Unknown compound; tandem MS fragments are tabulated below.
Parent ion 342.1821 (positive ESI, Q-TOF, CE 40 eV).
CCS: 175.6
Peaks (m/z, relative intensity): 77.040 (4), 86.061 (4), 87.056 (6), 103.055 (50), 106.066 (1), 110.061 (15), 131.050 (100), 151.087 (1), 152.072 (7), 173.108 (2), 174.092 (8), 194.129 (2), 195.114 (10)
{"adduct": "[M+H]+", "formula": "C19H23N3O3", "groups": "amide; lactam; benzene ring", "smiles": "Cc1noc(C)c1CCC(=O)N1CCNC(=O)CC1c1ccccc1"}
